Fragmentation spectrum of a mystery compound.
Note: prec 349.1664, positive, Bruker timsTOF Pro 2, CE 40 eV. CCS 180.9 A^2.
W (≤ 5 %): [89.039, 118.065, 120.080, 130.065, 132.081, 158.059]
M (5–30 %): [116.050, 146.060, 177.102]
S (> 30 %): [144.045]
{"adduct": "[M+H]+", "formula": "C20H20N4O2", "smiles": "c1ccc(CC#N)cc1C(=O)NCC1CC(=O)N(C)C1c1cccnc1", "name": "3-(cyanomethyl)-N-{[(2R,3S)-1-methyl-5-oxo-2-(pyridin-3-yl)pyrrolidin-3-yl]methyl}benzamide"}
